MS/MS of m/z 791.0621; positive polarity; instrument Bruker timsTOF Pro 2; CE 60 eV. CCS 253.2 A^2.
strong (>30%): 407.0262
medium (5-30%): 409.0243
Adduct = [2M+Na]+
Formula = C16H17ClN2O3S2
